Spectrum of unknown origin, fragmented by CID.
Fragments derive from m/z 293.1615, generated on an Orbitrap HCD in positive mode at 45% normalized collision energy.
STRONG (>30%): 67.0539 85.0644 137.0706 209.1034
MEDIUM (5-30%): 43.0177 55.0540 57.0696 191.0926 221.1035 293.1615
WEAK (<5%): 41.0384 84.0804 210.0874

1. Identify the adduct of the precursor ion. [M+H]+
2. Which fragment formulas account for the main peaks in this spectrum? 209.1034 C9H13N4O2+, 85.0644 C5H9O+, 67.0539 C5H7+, 57.0696 C4H9+, 43.0177 C2H3O+
3. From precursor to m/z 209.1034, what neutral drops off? C5H8O
4. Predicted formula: C14H20N4O3
5. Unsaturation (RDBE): 7
6. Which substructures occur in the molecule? amide; aniline nitrogen; morpholine; pyrimidine
7. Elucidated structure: O=C(NCC1CCCO1)c1cc(N2CCOCC2)ncn1
